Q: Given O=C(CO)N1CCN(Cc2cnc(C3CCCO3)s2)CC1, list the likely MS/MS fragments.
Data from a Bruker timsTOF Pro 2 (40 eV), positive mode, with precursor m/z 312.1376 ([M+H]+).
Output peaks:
strong: 94.030	98.007	112.022	126.001	135.068	140.017	157.098	168.048. medium: 99.092	123.027	124.021	125.043	134.061	138.037	140.054	156.048.
CCS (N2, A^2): 179.7
